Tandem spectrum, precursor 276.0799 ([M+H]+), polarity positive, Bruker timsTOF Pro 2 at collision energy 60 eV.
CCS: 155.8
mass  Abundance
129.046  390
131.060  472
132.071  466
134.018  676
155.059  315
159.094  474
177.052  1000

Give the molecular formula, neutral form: C13H13N3O2S
Which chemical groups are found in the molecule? carboxylic acid, pyrazole, thiazole
Propose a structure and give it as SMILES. Cc1sc(C=Cc2cc3n(n2)CCC3)nc1C(=O)O
Common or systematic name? 5-methyl-2-(2-{4H,5H,6H-pyrrolo[1,2-b]pyrazol-2-yl}ethenyl)-1,3-thiazole-4-carboxylic acid
